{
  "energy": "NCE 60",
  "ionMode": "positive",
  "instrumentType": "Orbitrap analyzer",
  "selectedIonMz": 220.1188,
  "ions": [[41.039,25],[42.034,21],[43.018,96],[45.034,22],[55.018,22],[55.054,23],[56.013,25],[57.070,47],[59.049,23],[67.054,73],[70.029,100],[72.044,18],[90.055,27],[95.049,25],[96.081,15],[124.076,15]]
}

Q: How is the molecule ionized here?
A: [M+H]+
Q: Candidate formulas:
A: C10H21NS2 (-0.1 ppm), C10H13N5O (-2.2 ppm), C5H13F4N5 (+3.7 ppm), C9H17NO5 (+3.9 ppm)
Q: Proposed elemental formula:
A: C9H17NO5
Q: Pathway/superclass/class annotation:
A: Amino acids and Peptides > Small peptides
Q: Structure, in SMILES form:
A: CC(C)(CO)C(O)C(=O)NCCC(=O)O
Q: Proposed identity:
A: pantothenic acid
